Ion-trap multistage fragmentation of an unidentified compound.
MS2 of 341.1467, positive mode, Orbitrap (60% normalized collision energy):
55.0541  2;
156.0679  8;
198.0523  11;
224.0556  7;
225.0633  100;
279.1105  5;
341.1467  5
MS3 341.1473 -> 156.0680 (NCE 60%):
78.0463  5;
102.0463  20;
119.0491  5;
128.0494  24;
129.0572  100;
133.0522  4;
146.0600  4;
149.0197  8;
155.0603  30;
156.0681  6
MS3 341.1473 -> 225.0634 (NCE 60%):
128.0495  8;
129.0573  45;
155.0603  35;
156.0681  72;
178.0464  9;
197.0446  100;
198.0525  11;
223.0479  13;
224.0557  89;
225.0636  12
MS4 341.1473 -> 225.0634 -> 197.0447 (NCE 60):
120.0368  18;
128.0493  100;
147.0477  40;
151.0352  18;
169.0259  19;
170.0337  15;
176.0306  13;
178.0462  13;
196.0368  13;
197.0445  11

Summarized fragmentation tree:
C17H20F3N2O2+ -(C7H12F3O2)-> C10H8N2+
C17H20F3N2O2+ -(C6H12O2)-> C11H8F3N2+ -(CH2N)-> C10H6F3N+
Adduct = [M+H]+
Formula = C17H19F3N2O2
Smiles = OCCOC1CCN(c2ccnc3cc(C(F)(F)F)ccc23)CC1
